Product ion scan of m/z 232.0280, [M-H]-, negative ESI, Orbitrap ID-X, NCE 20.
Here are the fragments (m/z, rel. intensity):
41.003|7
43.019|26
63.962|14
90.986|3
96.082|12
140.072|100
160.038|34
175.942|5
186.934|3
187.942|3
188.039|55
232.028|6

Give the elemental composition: C8H11NO5S. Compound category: Carboxylic acids and derivatives / Amino acids, peptides, and analogues. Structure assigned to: Sulbactam. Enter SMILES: C1(=O)CC2N1C(C(=O)O)C(C)(C)S2(=O)=O.
